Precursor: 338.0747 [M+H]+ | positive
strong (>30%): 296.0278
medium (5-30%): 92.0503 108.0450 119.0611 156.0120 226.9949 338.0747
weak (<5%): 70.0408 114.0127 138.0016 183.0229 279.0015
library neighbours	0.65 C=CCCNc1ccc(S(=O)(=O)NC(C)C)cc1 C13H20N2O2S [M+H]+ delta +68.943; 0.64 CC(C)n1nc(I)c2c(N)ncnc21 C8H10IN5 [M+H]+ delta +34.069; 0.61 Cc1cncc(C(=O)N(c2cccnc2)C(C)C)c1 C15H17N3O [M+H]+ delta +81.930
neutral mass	337.0667
candidate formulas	C13H15N5O2S2 (+2.1 ppm), C11H19Cl2F2NO4 (+4.5 ppm), C8H16ClN9S2 (+4.6 ppm), C17H17ClFNOS (-8.7 ppm); 97 CHNOPSFCl formulas within 10 ppm
formula	C13H15N5O2S2
precursor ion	C13H16N5O2S2+
name	3-({[4-(propan-2-yl)-4H-1,2,4-triazol-3-yl]sulfanyl}methyl)-2H-1lambda6,2,4-benzothiadiazine-1,1-dione
smiles	c12ccccc1S(=O)(=O)NC(CSc1nncn1C(C)C)=N2
instrument	Bruker timsTOF Pro 2
collision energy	stepped 20/40/60 eV
ccs	171.7
